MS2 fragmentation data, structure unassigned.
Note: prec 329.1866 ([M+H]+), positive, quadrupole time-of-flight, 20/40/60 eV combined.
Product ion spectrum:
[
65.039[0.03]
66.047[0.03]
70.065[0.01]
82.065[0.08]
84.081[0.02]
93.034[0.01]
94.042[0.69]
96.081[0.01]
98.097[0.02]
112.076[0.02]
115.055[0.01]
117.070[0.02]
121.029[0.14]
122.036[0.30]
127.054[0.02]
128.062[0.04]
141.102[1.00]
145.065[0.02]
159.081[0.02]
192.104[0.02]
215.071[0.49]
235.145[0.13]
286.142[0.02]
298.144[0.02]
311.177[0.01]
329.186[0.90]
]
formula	C19H24N2O3
smiles	CNCC1CCN(C(=O)c2cc(COc3ccccc3)c(C)o2)C1
name	methyl({1-[5-methyl-4-(phenoxymethyl)furan-2-carbonyl]pyrrolidin-3-yl}methyl)amine
